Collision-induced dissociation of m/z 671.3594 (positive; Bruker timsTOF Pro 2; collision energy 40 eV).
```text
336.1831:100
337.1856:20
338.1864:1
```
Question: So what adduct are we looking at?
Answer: [2M+H]+
Question: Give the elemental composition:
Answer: C19H21N5O
